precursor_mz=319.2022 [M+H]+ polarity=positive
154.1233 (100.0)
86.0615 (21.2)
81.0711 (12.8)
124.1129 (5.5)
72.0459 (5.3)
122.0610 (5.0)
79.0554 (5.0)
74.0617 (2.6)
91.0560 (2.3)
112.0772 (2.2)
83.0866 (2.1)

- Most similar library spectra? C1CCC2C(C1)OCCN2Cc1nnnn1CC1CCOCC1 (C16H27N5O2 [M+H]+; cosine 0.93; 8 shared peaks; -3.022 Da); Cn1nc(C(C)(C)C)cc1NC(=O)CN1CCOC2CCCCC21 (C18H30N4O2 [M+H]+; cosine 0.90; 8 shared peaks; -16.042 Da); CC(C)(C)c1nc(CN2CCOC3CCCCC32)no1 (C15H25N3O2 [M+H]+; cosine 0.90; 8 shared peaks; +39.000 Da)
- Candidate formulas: C18H26N2O3 (+1.8 ppm), C12H27N6O2P (+5.1 ppm), C15H30N2O3S (-8.8 ppm); 17 CHNOPSFCl formulas within 10 ppm
- What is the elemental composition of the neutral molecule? C18H26N2O3
- Elemental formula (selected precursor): C18H27N2O3+
- Key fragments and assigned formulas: 154.1233 C9H16NO+, 86.0615 C4H8NO+, 81.0711 C6H9+
- Output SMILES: COc1ccc(NC(=O)CCN2CCOC3CCCCC32)cc1
- Substance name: N-(4-methoxyphenyl)-3-(octahydro-2H-1,4-benzoxazin-4-yl)propanamide
- Instrument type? Bruker timsTOF Pro 2
- Which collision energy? 60 eV
- Collision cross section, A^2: 181.2
